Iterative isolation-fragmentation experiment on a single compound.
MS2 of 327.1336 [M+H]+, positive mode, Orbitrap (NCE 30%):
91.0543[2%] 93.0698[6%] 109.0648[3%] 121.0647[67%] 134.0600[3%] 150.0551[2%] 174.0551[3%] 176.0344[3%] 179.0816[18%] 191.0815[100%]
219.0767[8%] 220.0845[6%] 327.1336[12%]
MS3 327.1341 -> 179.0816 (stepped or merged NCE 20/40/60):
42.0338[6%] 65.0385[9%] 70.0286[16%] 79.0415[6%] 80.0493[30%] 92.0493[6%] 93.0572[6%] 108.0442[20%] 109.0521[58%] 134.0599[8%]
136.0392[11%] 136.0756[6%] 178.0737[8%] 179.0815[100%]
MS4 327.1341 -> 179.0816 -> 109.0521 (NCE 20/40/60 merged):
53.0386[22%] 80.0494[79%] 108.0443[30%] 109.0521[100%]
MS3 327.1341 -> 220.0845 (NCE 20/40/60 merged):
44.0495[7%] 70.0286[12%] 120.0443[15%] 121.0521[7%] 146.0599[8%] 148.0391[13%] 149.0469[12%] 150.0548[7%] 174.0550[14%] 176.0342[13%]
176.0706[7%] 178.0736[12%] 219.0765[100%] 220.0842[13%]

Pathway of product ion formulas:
C18H19N2O4+ -(C9H8O2)-> C9H11N2O2+ -(C3H4NO)-> C6H7NO+
C18H19N2O4+ -(C7H7O)-> C11H12N2O3+
Formula	C18H18N2O4
Smiles	Cc1cccc(OCC(=O)Nc2ccc3c(c2)C(=O)NCCO3)c1
